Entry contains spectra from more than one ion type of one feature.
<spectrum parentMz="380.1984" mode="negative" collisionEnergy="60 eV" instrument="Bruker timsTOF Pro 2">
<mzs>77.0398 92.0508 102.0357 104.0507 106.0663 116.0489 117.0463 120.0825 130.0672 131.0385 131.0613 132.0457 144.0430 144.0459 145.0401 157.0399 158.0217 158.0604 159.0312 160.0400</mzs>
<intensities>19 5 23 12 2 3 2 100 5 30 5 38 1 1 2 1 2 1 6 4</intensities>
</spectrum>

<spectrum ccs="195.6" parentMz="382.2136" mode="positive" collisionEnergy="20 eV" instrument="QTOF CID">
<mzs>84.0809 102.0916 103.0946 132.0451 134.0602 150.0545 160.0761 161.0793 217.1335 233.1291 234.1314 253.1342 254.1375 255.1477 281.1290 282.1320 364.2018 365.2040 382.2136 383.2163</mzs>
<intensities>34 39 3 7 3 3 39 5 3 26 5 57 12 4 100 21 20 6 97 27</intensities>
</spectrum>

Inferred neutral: 381.2057 from 380.1984 as [M-H]-; 381.2063 from 382.2136 as [M+H]+
Question: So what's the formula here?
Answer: C22H27N3O3
Question: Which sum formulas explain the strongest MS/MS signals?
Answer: from the [M-H]- precursor, 132.0457 C8H6NO-; 131.0385 C8H5NO-; 120.0825 C8H10N-; 102.0357 C7H4N-; 77.0398 C6H5-
Question: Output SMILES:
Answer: C(=O)(CNc1ccccc1C(=O)N1CCCC1CO)Nc1cccc(C)c1C
Question: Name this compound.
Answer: N-(2,3-dimethylphenyl)-2-({2-[2-(hydroxymethyl)pyrrolidine-1-carbonyl]phenyl}amino)acetamide
